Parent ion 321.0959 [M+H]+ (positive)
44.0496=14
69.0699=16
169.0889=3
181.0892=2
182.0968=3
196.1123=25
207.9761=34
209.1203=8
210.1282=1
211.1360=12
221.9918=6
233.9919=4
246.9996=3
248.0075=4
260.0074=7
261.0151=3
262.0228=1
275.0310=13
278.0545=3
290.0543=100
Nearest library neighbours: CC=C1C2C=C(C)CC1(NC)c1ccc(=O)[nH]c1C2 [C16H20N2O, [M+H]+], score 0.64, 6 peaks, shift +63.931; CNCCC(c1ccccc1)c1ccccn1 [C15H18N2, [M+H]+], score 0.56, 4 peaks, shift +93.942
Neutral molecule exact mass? 320.0888
Write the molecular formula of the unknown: C16H21BrN2
Substructures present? secondary amine; benzene ring; indole; aryl bromide
Proposed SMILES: C=CC(C)(C)c1[nH]c2cc(Br)ccc2c1CCNC
Which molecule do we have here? desformylflustrabromine
MS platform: Orbitrap ID-X
CE: NCE 30%
